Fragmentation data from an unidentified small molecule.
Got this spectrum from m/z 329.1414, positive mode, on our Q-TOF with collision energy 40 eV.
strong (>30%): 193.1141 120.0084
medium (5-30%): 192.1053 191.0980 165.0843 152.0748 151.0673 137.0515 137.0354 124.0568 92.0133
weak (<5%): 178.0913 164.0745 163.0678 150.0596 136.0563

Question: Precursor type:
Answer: [M+H]+
Question: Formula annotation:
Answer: C17H17FN4O2
Question: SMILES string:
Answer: N1(C2CC2)CCN(C(=O)c2ccc(C(N)=O)[nH]2)c2cc(F)ccc21
